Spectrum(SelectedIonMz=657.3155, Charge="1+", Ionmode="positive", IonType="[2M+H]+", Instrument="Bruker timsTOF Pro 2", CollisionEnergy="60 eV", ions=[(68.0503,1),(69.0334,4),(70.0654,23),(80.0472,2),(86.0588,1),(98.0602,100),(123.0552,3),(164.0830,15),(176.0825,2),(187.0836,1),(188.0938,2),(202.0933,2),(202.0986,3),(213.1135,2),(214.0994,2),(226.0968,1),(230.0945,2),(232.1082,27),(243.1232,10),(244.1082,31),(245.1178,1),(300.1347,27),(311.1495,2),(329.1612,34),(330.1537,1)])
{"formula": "C17H20N4O3", "diagnostic_ions": "70.0654 = pyrrolinium (proline/pyrrolidine immonium)", "smiles": "O=C(Nc1ccc(OCc2noc(C3CC3)n2)cc1)C1CCNC1"}
